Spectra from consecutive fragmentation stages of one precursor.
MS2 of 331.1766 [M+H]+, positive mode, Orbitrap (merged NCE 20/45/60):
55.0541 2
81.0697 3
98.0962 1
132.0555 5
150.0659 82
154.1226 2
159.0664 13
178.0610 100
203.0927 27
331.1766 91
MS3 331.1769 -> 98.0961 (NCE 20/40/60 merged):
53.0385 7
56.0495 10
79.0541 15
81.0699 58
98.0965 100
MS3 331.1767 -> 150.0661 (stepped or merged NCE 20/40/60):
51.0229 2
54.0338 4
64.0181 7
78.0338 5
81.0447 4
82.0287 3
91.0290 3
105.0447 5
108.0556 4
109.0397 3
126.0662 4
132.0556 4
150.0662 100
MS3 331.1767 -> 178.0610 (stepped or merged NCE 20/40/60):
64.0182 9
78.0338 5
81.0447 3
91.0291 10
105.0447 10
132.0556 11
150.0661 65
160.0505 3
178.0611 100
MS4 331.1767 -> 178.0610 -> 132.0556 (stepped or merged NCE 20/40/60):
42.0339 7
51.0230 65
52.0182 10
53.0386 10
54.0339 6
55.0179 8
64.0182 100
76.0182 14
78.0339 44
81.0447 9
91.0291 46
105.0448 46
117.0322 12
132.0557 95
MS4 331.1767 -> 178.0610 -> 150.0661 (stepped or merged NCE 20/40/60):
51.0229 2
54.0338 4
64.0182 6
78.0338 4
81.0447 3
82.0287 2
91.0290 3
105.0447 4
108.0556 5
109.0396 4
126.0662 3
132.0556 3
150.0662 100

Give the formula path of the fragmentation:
C17H23N4O3+ -(C11H11N3O3)-> C6H12N+
1. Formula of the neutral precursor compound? C17H22N4O3
2. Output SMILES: Cn1cnc2c(C(=O)N3CCOCC4(CCOCC4)C3)ccnc21
3. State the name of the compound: 11-{3-methyl-3H-imidazo[4,5-b]pyridine-7-carbonyl}-3,8-dioxa-11-azaspiro[5.6]dodecane
